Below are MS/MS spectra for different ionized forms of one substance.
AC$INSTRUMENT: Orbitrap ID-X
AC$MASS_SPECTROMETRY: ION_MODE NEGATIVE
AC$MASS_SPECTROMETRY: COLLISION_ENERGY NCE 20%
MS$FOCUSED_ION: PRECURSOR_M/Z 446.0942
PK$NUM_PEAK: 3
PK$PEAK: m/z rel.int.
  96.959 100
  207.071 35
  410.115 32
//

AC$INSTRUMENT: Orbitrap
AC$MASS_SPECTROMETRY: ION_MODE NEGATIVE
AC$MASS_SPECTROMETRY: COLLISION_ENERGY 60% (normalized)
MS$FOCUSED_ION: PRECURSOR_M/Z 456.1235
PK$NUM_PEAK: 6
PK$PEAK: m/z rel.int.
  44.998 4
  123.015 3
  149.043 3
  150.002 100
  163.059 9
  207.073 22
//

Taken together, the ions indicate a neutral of 411.1248 from 446.0942 as [M+Cl]-; 411.1253 from 456.1235 as [M+HCOO]-.
Suggest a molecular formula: C21H21N3O4S
Product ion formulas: from the [M+HCOO]- precursor, 207.073 C11H13NOS-; 150.002 C7H4NOS-; 123.015 C6H5NS-; 44.998 CHO2-
Canonical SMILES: c1cc2c(cc1-c1nnc(CSc3ccc(NC(=O)CCCC)cc3)o1)OCO2
Molecule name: N-[4-({[5-(2H-1,3-BENZODIOXOL-5-YL)-1,3,4-OXADIAZOL-2-YL]METHYL}SULFANYL)PHENYL]PENTANAMIDE
